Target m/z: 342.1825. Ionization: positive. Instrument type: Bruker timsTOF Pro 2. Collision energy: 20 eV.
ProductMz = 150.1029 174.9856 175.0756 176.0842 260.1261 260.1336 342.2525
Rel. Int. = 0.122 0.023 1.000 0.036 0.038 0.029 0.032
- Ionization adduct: [M+H]+
- Exact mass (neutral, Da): 341.1739
- Formulas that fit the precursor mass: C13H25F2N3O5 (-2.9 ppm), C19H23N3O3 (+3.8 ppm), C24H23NO (-8.0 ppm); 40 CHNOPSFCl formulas within 10 ppm
- Which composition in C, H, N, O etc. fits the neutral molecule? C19H23N3O3
- Peak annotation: 260.1261 C15H18NO3+; 175.0756 C11H11O2+; 150.1029 C8H12N3+
- Groups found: amide, methoxy, benzene ring, pyrazole
- Proposed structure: C1COC(c2cnn(C)c2)C1NC(=O)c1ccc(OC)c(C2CC2)c1
